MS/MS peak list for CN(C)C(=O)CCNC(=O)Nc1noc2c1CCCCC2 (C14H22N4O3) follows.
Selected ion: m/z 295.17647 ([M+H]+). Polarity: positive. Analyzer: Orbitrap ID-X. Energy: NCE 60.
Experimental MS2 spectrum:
strong (over 30%) at m/z 100.07542, 72.04408.
medium (5 to 30%) at m/z 179.08164, 46.06494, 81.06956, 91.05396, 55.01761, 67.05393, 108.08054, 97.03940, 79.05393, 153.10214.
